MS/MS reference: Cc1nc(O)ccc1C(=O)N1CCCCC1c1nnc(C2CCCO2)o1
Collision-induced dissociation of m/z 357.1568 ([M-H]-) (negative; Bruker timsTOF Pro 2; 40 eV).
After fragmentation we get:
107.037 : 119; 114.055 : 96; 133.041 : 210 (C7H5N2O-); 135.031 : 114; 139.051 : 1000 (C6H7N2O2-); 175.087 : 102 (C10H11N2O-); 176.084 : 112 (C9H10N3O-); 201.068 : 560 (C11H9N2O2-); 203.083 : 541 (C11H11N2O2-); 217.098 : 997 (C12H13N2O2-); 242.094 : 190; 357.157 : 219 (C18H21N4O4-)
